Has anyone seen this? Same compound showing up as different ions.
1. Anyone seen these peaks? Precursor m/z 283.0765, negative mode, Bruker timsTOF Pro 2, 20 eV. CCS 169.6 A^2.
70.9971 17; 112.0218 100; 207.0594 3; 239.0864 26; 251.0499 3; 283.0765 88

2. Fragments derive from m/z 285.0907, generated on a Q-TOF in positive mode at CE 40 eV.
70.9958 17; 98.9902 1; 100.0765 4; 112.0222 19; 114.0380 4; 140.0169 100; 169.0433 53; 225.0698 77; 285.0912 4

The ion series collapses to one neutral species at 284.0838 from 283.0765 as [M-H]-; 284.0834 from 285.0907 as [M+H]+.
1. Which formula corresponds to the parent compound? C12H16N2O4S
2. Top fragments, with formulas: from the [M+H]+ precursor, 225.0698 C10H13N2O2S+; 169.0433 C7H9N2OS+; 140.0169 C6H6NOS+; 114.0380 C5H8NS+; 112.0222 C5H6NS+
3. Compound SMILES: COC1(C(=O)O)CCN(C(=O)c2sc(C)nc2C)C1
